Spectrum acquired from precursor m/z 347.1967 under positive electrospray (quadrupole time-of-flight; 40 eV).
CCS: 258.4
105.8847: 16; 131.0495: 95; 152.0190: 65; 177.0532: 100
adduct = [M+H]+
candidate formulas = C19H26N2O4 (+0.5 ppm), C15H30F3O3P (+2.8 ppm), C20H22N6 (-3.4 ppm), C16H30N2O4S (-9.3 ppm); 39 CHNOPSFCl formulas within 10 ppm
formula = C19H26N2O4
fragments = 177.0532 C10H9O3+; 131.0495 C9H7O+
groups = carboxylic acid, amide, benzene ring, piperazine
name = 4-{3-[4-(2,2-dimethylpropanoyl)piperazin-1-yl]-3-oxopropyl}benzoic acid
smiles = CC(C)(C)C(=O)N1CCN(C(=O)CCc2ccc(C(=O)O)cc2)CC1
